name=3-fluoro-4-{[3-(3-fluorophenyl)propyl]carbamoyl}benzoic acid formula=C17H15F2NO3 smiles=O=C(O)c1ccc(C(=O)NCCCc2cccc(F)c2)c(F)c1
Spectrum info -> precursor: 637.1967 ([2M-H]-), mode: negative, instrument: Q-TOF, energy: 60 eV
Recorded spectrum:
major, over 30%	254.0982 117.0220
moderate, 5 to 30%	158.0607 95.0294 236.0883 226.1030 132.0451
minor, up to 5%	212.0526 226.0654 234.0736
